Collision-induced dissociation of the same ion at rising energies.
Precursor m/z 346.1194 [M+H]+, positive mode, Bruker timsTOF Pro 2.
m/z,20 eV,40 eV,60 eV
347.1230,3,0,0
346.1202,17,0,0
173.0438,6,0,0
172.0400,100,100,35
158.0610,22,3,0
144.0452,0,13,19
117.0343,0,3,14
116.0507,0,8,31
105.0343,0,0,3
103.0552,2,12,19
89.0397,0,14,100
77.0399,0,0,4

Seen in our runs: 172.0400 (C10H6NO2+) tops the low-energy scan, 89.0397 (C7H5+) tops the high-energy scan.
Dominant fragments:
172.0400 C10H6NO2+; 158.0610 C10H8NO+; 144.0452 C9H6NO+; 117.0343 C8H5O+; 116.0507 C8H6N+; 89.0397 C7H5+
Which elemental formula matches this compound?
C20H15N3O3
Structure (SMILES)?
o1c(-c2ccccc2)cnc1CNC(=O)c1ccc(-c2cnco2)cc1
